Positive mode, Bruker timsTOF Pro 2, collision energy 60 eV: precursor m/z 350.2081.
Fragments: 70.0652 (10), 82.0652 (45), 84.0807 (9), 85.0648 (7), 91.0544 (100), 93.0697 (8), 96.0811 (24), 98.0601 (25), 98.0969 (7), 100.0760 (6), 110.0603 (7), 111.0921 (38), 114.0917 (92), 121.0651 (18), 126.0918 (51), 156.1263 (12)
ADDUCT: [M+H]+
FORMULA: C18H27N3O4
SMILES: CNC(=O)C1(COC)CCCN1CC(=O)NCc1ccccc1OC
